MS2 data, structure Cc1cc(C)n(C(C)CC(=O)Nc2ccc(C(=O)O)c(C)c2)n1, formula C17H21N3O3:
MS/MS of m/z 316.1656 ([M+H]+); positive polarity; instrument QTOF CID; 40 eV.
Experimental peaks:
m=69.0339 h=160
m=97.0763 h=1000
m=108.0811 h=558
m=123.0919 h=304
m=135.0442 h=140
m=150.0551 h=138
m=178.0502 h=139
m=220.0970 h=133
